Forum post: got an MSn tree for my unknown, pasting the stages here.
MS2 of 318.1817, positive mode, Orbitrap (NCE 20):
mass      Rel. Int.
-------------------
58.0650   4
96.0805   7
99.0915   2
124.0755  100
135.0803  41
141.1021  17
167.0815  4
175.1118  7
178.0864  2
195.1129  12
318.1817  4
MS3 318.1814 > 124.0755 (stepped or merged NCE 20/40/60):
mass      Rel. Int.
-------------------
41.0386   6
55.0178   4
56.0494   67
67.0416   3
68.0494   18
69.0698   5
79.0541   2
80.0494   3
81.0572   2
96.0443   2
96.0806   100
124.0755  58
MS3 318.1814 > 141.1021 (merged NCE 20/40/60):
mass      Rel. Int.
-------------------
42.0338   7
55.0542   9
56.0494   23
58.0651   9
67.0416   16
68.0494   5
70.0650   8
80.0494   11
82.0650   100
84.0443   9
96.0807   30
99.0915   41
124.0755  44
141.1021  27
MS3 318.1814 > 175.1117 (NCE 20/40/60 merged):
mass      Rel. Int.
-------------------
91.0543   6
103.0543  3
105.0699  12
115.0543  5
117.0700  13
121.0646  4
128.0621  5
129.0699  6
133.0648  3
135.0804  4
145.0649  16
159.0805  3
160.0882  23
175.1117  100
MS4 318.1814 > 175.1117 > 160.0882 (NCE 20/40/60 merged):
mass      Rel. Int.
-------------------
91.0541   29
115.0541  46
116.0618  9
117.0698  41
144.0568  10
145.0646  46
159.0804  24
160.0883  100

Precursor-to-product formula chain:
C17H24N3O3+ -(C10H14N2O2)-> C7H10NO+
C17H24N3O3+ -(C10H11NO2)-> C7H13N2O+
Adduct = [M+H]+
Formula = C17H23N3O3
Smiles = COc1cc(C)cc(CNC(=O)NC2CC(=O)N(C3CC3)C2)c1
